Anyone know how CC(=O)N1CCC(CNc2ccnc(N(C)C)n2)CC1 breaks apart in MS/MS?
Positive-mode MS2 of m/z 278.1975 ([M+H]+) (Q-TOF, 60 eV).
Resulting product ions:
short (0-5%): 79.029 / 80.037 / 96.055 / 96.081 / 107.048 / 151.099. medium (5-30%): 71.061 / 81.045 / 95.048 / 95.061 / 108.056 / 137.083. tall (30-100%): 98.097 / 122.072 / 139.098.
